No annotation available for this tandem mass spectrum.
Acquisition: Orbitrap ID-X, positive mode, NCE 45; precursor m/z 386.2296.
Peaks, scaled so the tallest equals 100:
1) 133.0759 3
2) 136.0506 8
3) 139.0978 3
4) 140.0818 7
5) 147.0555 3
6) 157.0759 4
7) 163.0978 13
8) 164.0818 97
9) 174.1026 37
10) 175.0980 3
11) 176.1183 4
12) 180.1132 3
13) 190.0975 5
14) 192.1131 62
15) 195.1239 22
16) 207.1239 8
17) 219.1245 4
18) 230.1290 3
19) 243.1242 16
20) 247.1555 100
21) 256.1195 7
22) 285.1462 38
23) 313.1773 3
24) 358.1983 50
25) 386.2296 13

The [M+H]+ assignment implies a neutral mass of 386.2296 - 1.0073 = 385.2223 Da.
The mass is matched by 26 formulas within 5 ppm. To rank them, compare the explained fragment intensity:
C19H27N7O2 -0.8 ppm, 99%
C16H31ClF3N5 +0.8 ppm, 82%
C16H28FN7O3 -3.7 ppm, 75%
C13H33Cl2N9 -3.3 ppm, 62%
C16H31ClF3N5 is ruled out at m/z 140.0818, a fragment that C19H27N7O2 explains as C6H10N3O+.
The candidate C19H27N7O2 wins on explained fragment intensity; error -0.8 ppm, RDBE 10.
Interpretation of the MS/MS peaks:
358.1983 C17H24N7O2+, loss of ethylene (C2H4)
285.1462 C14H17N6O+, loss of C5H11NO
247.1555 C13H19N4O+, loss of C6H9N3O
192.1131 C10H14N3O+, loss of C9H14N4O
164.0818 C8H10N3O+, loss of C11H18N4O
Assign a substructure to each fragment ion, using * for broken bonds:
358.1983 *Oc1ccnc(NC2CCN(c3nc(C(=O)N(C)C)nc(C)c3C)C2)n1
285.1462 *Oc1ccnc(NC2CCN(c3nc(*)nc(C)c3C)C2)n1
247.1555 *C1CCN(c2nc(C(=O)N(C)C)nc(C)c2C)C1
192.1131 *CCC(C*)Nc1nccc(OCC)n1
Conclusion: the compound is CCOc1ccnc(NC2CCN(c3nc(C(=O)N(C)C)nc(C)c3C)C2)n1, formula C19H27N7O2.
